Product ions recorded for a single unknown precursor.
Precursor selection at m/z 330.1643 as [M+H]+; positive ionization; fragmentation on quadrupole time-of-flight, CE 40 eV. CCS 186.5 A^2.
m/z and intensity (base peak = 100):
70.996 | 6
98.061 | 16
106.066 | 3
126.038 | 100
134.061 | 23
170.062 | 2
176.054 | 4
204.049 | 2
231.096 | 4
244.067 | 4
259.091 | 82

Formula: C18H23N3OS
Name: N-[(2-ethyl-1,3-thiazol-4-yl)methyl]-2-methyl-4-(pyrrolidine-1-carbonyl)aniline
Smiles: c1(C)cc(C(=O)N2CCCC2)ccc1NCc1csc(CC)n1
